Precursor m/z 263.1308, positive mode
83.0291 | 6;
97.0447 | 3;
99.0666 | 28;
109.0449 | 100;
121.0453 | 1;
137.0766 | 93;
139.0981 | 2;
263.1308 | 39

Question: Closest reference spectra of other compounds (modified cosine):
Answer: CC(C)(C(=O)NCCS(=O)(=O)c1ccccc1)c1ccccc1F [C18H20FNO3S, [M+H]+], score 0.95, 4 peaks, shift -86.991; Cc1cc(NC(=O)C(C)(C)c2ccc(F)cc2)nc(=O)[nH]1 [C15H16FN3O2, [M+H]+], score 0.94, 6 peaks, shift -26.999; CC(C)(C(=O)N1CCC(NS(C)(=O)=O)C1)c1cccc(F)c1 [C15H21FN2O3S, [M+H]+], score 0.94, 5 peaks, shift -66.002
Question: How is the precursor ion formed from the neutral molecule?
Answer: [M+H]+
Question: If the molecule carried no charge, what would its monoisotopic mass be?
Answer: 262.1230
Question: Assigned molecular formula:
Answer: C13H15FN4O
Question: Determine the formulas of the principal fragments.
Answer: 137.0766 C9H10F+; 109.0449 C7H6F+; 99.0666 C3H7N4+
Question: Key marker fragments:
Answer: 109.0449 = fluorobenzyl
Question: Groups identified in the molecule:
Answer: amide, benzene ring, aryl fluoride
Question: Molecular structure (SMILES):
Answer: C(C)(C)(C(=O)Nc1nncn1C)c1ccc(F)cc1
Question: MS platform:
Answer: Bruker timsTOF Pro 2
Question: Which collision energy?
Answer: 20/40/60 eV combined
Question: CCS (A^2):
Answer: 157.4
